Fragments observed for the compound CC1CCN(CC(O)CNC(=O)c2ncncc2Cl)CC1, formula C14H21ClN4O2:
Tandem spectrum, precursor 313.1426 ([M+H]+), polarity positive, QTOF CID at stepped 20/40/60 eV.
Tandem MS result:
<mass>313.1435 295.1324 214.0380 199.1451 170.0123 158.0123 140.9857 138.1282 112.9905 112.1125 100.1122 96.0808 94.0653 85.9794 70.0652</mass>
<height>100 4 11 11 12 7 16 48 28 31 6 11 7 10 4</height>
Collision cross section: 169.0
